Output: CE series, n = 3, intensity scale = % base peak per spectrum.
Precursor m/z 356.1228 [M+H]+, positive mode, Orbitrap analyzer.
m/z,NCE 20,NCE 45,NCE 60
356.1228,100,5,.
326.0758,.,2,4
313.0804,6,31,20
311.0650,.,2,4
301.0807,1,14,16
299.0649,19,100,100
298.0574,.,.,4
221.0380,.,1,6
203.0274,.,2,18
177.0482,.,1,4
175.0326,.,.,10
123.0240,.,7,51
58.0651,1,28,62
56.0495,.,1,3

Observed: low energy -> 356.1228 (C19H19FN3OS+) base peak; high energy -> 299.0649 (C16H12FN2OS+) base peak.
Q: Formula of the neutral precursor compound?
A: C19H18FN3OS
Q: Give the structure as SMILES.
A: C1c2cc3c(N)c(C(=O)c4ccc(F)cc4)sc3nc2CCN1CC
